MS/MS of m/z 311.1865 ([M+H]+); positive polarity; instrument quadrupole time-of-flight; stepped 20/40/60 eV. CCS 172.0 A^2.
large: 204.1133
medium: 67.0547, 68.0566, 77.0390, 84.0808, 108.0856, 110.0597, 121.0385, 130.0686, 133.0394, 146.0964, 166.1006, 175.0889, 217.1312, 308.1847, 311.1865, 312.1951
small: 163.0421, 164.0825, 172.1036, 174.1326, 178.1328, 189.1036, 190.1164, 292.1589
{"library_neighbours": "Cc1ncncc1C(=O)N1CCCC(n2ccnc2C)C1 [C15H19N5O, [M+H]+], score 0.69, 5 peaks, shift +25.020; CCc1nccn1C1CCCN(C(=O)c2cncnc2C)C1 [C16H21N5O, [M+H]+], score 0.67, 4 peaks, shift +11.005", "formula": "C18H22N4O", "fragments": "204.1133 C11H14N3O+, 146.0964 C10H12N+, 121.0385 C6H5N2O+, 84.0808 C5H10N+, 77.0390 C6H5+", "diagnostic_ions": "84.0808 = tetrahydropyridinium (piperidine type), 77.0390 = phenyl", "smiles": "CN(c1ccccc1)C1CCN(C(=O)Nc2ccncc2)CC1", "name": "4-[methyl(phenyl)amino]-N-(pyridin-4-yl)piperidine-1-carboxamide"}
